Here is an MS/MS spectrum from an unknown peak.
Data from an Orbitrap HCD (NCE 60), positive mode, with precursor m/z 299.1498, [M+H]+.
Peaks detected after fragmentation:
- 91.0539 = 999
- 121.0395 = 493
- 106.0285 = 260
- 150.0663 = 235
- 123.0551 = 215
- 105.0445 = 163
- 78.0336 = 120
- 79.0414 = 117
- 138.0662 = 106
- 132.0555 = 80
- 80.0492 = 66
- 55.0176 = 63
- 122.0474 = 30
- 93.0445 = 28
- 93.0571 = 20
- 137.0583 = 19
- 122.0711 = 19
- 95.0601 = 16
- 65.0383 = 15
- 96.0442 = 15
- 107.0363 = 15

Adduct [M+H]+ -> M = 299.1498 - 1.0073 = 298.1425 Da
Against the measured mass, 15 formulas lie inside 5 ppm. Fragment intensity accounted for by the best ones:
C11H19ClN8 +1.4 ppm, 65%
C16H18N4O2 -1.5 ppm, 100%
C9H15FN10O +3.7 ppm, 100%
Parsimony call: C16H18N4O2 (-1.5 ppm, RDBE 10) beats C9H15FN10O, which covers the fragments equally but needs more heteroatom kinds.
Main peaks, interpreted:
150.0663 C7H8N3O+, loss of C9H11NO
123.0551 C6H7N2O+, loss of C10H12N2O
121.0395 C6H5N2O+, loss of C10H14N2O
106.0285 C6H4NO+, loss of C10H15N3O
105.0445 C6H5N2+, loss of C10H14N2O2
91.0539 C7H7+, loss of C9H12N4O2; benzyl/tropylium
78.0336 C5H4N+, loss of C11H15N3O2
Identified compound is Nialamide; C16H18N4O2; O=C(CCNNC(=O)c1ccncc1)NCc1ccccc1
